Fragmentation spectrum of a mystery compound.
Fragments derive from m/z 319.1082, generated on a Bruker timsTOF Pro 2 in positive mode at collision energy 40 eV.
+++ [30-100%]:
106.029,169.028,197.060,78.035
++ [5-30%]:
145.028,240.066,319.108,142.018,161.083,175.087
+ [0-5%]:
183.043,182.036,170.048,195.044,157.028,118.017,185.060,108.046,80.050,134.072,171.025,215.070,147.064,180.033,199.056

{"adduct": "[M+H]+", "formula": "C14H15ClN6O", "rdbe": "10", "smiles": "O=C(c1cccnc1)N1CCC(Nc2ncnc(N)c2Cl)C1"}
